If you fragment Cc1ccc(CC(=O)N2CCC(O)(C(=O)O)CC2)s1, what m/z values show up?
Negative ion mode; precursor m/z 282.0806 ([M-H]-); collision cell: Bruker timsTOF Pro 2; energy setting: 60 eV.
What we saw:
M/Z,Int.,Ion
69.0347,0.77,C4H5O-
96.0466,0.07,C5H6NO-
98.0606,0.84,C5H8NO-
107.0505,0.03,
109.0116,0.03,C6H5S-
132.0434,0.03,
137.0062,0.03,C7H5OS-
144.0673,1.00,C6H10NO3-
145.0661,0.02,
150.0554,0.05,C8H8NO2-
CCS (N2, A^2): 170.9
